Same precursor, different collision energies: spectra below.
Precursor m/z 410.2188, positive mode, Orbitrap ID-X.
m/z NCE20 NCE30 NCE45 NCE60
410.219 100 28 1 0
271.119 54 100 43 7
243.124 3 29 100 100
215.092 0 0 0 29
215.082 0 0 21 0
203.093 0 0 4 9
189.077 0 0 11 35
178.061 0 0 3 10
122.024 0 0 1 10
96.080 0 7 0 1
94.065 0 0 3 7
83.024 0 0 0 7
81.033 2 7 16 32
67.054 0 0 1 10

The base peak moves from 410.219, C22H28N5O3+, at the lowest energy to 243.124, C13H15N4O+, at the highest.
adduct	[M+H]+
fragments	243.124 C13H15N4O+, 215.092 C11H11N4O+, 189.077 C9H9N4O+, 81.033 C5H5O+, 67.054 C5H7+
formula	C22H27N5O3
smiles	Cc1noc(-c2ccc(N3CCCC(C(=O)NC(C)CCc4ccco4)C3)nc2)n1
